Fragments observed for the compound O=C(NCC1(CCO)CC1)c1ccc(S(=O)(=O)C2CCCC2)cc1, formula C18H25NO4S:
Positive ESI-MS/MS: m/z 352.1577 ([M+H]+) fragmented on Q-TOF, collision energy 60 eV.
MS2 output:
m/z:76.032; I:3; annotation:C6H4+ | m/z:77.040; I:6; annotation:C6H5+ | m/z:79.056; I:11; annotation:C6H7+ | m/z:81.071; I:7; annotation:C6H9+ | m/z:93.035; I:21; annotation:C6H5O+ | m/z:104.027; I:21; annotation:C7H4O+ | m/z:121.029; I:100 | m/z:121.053; I:21; annotation:C7H7NO+ | m/z:125.006; I:3; annotation:C6H5OS+ | m/z:140.017; I:4; annotation:C6H6NOS+ | m/z:151.994; I:3; annotation:C7H4O2S+ | m/z:168.012; I:4; annotation:C7H6NO2S+ | m/z:168.996; I:10; annotation:C7H5O3S+ | m/z:186.022; I:3; annotation:C7H8NO3S+
CCS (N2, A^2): 193.5
